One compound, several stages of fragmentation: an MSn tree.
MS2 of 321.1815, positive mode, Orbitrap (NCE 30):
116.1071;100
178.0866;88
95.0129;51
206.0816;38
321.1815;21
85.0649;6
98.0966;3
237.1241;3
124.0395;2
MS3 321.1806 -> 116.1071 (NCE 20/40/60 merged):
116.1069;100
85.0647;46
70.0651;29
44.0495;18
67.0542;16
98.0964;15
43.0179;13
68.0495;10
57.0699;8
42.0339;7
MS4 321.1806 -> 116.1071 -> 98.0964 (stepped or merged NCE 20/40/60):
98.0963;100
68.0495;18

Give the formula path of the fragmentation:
C17H25N2O4+ -(C11H11NO3)-> C6H14NO+ -(H2O)-> C6H12N+
adduct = [M+H]+
formula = C17H24N2O4
smiles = CN(CC1CCCO1)C(=O)C1CCN(C(=O)c2ccoc2)CC1
